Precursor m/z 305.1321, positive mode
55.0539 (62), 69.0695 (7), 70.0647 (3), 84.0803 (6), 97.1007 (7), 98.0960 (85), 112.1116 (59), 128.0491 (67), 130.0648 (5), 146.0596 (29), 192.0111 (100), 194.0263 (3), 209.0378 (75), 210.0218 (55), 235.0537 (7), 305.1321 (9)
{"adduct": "[M+H]+", "candidate_formulas": "C16H17F5 (-0.7 ppm), C16H20N2O2S (+0.9 ppm), C11H23F3N2S2 (-2.1 ppm), C11H15F3N6O (-3.7 ppm), C21H17FO (-5.0 ppm); 21 CHNOPSFCl formulas within 5 ppm", "formula": "C16H20N2O2S", "fragments": "209.0378 C9H9N2O2S+, 192.0111 C9H6NO2S+, 98.0960 C6H12N+", "diagnostic_ions": "84.0803 = tetrahydropyridinium (piperidine type)", "rdbe": "8", "groups": "sulfonamide; benzene ring; pyridine; piperidine", "smiles": "CC1CCCC(C)N1S(=O)(=O)c1cccc2cccnc12", "instrument": "Orbitrap ID-X", "collision_energy": "45% (normalized)"}
